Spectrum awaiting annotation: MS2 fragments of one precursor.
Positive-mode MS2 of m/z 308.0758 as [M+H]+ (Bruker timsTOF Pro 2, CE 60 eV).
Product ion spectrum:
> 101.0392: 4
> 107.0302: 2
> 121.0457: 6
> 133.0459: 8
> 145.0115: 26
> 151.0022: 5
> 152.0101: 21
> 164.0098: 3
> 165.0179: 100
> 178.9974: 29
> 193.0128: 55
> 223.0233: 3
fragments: 193.0128 C10H6FOS+, 178.9974 C9H4FOS+, 165.0179 C9H6FS+, 152.0101 C8H5FS+, 151.0022 C8H4FS+
formula: C15H14FNO3S
rdbe: 9
groups: ester, amide, methoxy, benzene ring, thiophene, aryl fluoride
smiles: COC(=O)c1sc2cccc(F)c2c1CNC(=O)C1CC1
name: methyl 3-[(cyclopropylformamido)methyl]-4-fluoro-1-benzothiophene-2-carboxylate
